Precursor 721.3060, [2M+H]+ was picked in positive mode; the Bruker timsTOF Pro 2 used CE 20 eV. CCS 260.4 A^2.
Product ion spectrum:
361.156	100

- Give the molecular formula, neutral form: C19H21FN2O4
